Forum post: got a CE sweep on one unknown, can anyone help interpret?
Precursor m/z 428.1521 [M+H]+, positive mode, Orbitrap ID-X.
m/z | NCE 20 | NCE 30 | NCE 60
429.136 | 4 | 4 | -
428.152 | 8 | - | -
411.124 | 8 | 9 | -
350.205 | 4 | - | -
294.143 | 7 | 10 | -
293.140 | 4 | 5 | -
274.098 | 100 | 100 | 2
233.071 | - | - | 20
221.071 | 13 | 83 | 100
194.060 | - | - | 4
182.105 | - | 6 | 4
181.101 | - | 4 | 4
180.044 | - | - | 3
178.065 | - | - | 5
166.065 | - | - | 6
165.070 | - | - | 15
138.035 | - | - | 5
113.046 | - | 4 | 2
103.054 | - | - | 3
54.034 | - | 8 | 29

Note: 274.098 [C17H12N3O+] is the top peak at low CE, replaced by 221.071 [C14H9N2O+] once the energy is high.
Formula: C24H18FN5O2
Smiles: N#CCCn1cc(C(=O)Nc2ccc(F)c(C(N)=O)c2)c(-c2cccc3ccccc23)n1
